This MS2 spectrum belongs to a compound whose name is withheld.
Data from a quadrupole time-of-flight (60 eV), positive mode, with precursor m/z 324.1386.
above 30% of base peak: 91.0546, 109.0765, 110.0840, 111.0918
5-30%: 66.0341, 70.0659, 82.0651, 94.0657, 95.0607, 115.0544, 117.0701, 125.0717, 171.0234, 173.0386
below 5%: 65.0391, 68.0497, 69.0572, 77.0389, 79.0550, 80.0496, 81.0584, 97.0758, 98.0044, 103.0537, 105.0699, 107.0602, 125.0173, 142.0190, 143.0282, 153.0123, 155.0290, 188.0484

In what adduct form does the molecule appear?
[M+H]+
State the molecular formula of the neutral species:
C15H21N3O3S
2D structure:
Cc1nn(C)c(C)c1S(=O)(=O)NCC(O)Cc1ccccc1
